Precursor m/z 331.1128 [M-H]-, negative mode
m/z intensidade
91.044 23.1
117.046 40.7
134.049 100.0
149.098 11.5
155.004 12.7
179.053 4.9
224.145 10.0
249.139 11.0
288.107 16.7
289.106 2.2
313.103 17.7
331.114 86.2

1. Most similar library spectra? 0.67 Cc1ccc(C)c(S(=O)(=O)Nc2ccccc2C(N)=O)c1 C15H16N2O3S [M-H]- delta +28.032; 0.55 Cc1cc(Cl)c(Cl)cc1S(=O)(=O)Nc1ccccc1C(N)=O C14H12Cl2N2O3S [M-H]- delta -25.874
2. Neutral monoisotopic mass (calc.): 332.1195
3. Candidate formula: C17H20N2O3S
4. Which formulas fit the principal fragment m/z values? 313.103 C17H17N2O2S-, 288.107 C16H18NO2S-, 179.053 C10H11OS-, 155.004 C6H5NO2S-, 134.049 C7H6N2O-, 117.046 C7H5N2-, 91.044 C6H5N-
5. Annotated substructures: amide, aniline nitrogen, sulfonamide, benzene ring
6. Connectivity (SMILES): Cc1cc(C)c(C)c(S(=O)(=O)Nc2ccccc2C(N)=O)c1C
7. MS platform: Bruker timsTOF Pro 2
8. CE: 40 eV
9. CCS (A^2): 175.6
